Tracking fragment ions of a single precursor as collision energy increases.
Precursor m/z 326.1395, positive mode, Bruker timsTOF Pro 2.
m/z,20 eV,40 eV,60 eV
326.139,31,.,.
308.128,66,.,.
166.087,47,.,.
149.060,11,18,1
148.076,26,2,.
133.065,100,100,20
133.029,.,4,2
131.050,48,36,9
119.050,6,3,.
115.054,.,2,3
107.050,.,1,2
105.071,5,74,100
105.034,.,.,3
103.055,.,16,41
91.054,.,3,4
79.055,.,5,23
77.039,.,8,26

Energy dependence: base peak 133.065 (C9H9O+) at low CE -> 105.071 (C8H9+) at high CE.
Adduct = [M+H]+
Fragments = 308.128 C19H18NO3+; 166.087 C9H12NO2+; 149.060 C9H9O2+; 148.076 C9H10NO+; 133.065 C9H9O+; 131.050 C9H7O+; 105.071 C8H9+; 103.055 C8H7+
Formula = C19H19NO4
Smiles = O=C(O)c1ccc(CCNC(=O)C2CCOc3ccccc32)cc1
